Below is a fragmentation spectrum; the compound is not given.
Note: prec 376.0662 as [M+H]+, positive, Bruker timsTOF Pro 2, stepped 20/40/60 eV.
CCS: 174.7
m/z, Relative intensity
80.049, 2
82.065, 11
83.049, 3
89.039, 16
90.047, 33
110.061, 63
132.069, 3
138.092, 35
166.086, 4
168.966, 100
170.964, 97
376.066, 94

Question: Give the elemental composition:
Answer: C17H18BrN3O2
Question: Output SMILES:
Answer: CCc1noc(CC)c1Cc1nc(Cc2cccc(Br)c2)no1
